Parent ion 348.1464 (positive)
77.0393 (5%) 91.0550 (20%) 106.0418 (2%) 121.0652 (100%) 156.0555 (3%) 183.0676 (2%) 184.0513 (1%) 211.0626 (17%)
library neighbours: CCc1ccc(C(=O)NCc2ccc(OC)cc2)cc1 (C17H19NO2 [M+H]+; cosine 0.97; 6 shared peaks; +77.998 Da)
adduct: [M+H]+
formula: C19H17N5O2
precursor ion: C19H18N5O2+
smiles: COc1cccc(CNC(=O)c2ccc(-n3ncc(C#N)c3N)cc2)c1
instrument: Bruker timsTOF Pro 2
collision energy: 40 eV
ccs: 194.3
